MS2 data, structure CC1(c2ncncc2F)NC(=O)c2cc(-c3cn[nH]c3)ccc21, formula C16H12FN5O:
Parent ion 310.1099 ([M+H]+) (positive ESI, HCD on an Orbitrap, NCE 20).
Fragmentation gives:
99.0353 4
212.0821 100
267.1043 4
293.0838 28
310.1104 57
